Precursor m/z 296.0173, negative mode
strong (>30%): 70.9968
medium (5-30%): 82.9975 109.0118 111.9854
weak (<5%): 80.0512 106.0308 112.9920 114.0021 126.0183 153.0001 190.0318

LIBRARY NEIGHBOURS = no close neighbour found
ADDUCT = [M-H]-
FORMULA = C11H11N3O3S2
GROUPS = carboxylic acid, amide, thiophene
SMILES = c1(C(=O)NC(CC(=O)O)c2cccs2)snnc1C
NAME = 3-[(4-methyl-1,2,3-thiadiazol-5-yl)formamido]-3-(thiophen-2-yl)propanoic acid
INSTRUMENT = Bruker timsTOF Pro 2
COLLISION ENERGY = 40 eV
CCS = 162.4
